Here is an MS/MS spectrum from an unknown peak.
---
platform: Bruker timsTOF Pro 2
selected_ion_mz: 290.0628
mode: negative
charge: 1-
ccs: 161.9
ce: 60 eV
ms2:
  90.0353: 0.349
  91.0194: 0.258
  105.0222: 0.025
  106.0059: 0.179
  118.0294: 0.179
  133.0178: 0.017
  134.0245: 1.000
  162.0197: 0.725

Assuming [M-H]-, subtracting the adduct gives 290.0628 + 1.0073 = 291.0701 Da for the neutral.
46 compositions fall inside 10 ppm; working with C15H11F2NO3 (-2.1 ppm; RDBE 10).
The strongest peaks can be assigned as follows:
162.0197 C8H4NO3-, loss of C7H6F2
134.0245 C7H4NO2-, loss of C8H6F2O
118.0294 C7H4NO-, loss of C8H6F2O2
106.0059 C6H2O2-, loss of C9H8F2NO
91.0194 C6H3O-, loss of C9H7F2NO2
90.0353 C6H4N-, loss of C9H6F2O3
For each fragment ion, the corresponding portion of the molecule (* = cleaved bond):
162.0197 *Oc1cccc2c1NC(=O)CO2
Result: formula C15H11F2NO3, SMILES O=C1COc2cccc(OCc3ccc(F)c(F)c3)c2N1
Similar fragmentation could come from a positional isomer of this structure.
